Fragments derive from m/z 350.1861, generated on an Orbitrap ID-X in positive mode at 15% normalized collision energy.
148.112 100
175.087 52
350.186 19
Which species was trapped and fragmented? [M+H]+
Q: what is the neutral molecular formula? C21H23N3O2
Formula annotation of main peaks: 175.087 C10H11N2O+; 148.112 C10H14N+
2D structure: CC1CCc2ccccc2N1C(=O)CNc1ccc2c(c1)C(=O)NCC2
